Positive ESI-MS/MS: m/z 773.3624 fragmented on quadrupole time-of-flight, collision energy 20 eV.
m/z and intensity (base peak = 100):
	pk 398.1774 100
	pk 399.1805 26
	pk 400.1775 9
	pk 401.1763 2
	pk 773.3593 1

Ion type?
[2M+Na]+
Which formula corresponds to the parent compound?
C21H29NO3S
